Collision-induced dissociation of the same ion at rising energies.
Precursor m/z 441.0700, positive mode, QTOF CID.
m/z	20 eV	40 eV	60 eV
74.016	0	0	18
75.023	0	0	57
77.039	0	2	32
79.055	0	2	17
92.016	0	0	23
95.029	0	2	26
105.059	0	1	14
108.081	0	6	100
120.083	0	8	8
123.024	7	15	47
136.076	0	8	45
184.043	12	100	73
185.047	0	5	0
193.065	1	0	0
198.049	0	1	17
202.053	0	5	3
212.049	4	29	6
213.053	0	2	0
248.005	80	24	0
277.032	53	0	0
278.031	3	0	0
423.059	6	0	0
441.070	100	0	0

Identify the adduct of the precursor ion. [M+H]+. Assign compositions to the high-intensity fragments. 248.005 C8H10NO4S2+, 95.029 C6H4F+, 92.016 C2H6NOS+, 77.039 C6H5+, 75.023 C6H3+. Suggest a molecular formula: C17H17FN4O5S2. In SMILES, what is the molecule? CN(C)S(=O)(=O)c1ccc(S(=O)(=O)NCc2noc(-c3cccc(F)c3)n2)cc1.
